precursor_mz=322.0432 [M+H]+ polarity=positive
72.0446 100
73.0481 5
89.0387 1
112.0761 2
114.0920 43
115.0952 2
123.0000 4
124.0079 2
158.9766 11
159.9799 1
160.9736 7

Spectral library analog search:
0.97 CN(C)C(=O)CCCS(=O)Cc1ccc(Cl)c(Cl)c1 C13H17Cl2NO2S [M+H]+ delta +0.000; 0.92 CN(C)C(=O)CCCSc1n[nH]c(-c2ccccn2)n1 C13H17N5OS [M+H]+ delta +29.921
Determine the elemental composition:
C13H17Cl2NO2S
Identify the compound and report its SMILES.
C(CC(=O)N(C)C)CS(=O)Cc1cc(Cl)ccc1Cl
Instrument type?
Bruker timsTOF Pro 2
Collision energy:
60 eV
Collision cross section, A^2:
167.0
